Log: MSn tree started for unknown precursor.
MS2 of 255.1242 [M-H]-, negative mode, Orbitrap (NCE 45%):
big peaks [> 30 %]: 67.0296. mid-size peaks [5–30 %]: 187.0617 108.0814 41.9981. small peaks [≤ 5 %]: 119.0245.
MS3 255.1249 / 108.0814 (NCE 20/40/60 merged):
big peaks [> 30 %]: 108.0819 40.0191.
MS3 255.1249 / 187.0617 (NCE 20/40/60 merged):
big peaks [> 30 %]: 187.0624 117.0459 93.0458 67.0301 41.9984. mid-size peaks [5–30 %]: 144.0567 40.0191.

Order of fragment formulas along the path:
C14H15N4O-, minus C5H8 gives C9H7N4O-
Predicted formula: C14H16N4O. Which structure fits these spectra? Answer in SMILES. C(=O)(Nc1ccncc1)c1ccnn1C1CCCC1.
